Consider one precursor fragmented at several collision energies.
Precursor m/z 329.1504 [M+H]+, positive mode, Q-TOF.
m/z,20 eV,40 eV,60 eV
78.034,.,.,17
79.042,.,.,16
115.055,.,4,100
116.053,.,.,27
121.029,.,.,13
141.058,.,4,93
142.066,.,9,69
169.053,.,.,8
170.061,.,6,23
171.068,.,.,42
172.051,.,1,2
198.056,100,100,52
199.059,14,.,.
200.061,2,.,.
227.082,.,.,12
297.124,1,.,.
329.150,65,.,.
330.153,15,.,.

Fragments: 227.082 C13H11N2O2+; 198.056 C12H8NO2+; 171.068 C11H9NO+; 170.061 C11H8NO+; 142.066 C10H8N+; 141.058 C10H7N+; 121.029 C7H5O2+; 79.042 C5H5N+
Formula: C18H20N2O4
Smiles: c1cc(Oc2cccnc2)ccc1C(=O)N1CCOC(COC)C1
